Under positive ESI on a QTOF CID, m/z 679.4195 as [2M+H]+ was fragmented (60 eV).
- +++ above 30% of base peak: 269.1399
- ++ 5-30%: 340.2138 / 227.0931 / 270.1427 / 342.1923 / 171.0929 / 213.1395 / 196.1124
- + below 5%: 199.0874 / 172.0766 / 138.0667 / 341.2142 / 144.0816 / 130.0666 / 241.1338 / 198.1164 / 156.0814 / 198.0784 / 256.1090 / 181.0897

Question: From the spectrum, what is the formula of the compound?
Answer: C19H25N5O
Question: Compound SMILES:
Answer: CC(C)n1cc(C(=O)N2CCc3c(CN4CCCC4)cccc32)nn1
